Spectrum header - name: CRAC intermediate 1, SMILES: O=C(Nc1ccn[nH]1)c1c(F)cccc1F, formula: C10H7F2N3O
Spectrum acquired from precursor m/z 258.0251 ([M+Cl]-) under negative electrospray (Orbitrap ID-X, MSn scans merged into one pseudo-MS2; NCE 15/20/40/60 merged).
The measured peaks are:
93.0145 20
108.0201 100
113.0208 23
222.0479 59
